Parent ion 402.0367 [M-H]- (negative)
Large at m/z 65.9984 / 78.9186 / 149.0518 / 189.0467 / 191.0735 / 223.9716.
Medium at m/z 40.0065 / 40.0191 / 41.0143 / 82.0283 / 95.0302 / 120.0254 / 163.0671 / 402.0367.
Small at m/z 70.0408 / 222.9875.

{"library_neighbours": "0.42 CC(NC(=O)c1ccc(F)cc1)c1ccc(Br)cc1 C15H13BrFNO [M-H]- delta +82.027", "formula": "C17H15BrFN5O", "smiles": "Cc1ccc(NC(=O)c2nnn(Cc3ccc(F)cc3)c2N)c(Br)c1", "instrument": "Orbitrap ID-X, MSn scans merged into one pseudo-MS2", "collision_energy": "stepped or merged NCE 20/30/40/60"}
